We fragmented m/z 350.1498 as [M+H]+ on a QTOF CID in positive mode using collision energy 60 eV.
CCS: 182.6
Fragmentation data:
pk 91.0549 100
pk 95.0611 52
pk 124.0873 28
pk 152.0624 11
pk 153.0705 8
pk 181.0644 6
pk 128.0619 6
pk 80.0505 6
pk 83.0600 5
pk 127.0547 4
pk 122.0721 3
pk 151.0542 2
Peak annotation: 153.0705 C12H9+, 152.0624 C12H8+, 124.0873 C6H10N3+, 95.0611 C5H7N2+, 91.0549 C7H7+. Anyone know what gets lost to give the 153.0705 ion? C8H11N3O3. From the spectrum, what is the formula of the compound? C20H19N3O3. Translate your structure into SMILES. O=C(c1cc(OCc2ccccc2)ccc1O)N1CCc2[nH]ncc2C1.
